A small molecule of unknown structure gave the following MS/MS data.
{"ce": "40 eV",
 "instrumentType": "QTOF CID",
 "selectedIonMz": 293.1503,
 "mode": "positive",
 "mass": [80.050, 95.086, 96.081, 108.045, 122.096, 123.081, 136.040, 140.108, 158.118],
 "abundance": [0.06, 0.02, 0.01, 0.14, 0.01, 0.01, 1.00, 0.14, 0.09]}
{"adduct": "[M+H]+", "neutral_mass": "292.1423", "precursor_ion": "C15H21N2O4+", "formula": "C15H20N2O4", "rdbe": "7", "groups": "carboxylic acid, amide, pyridine, piperidine", "smiles": "Cc1ccc(C(=O)N2CCCCC2CCC(=O)O)c(=O)[nH]1"}
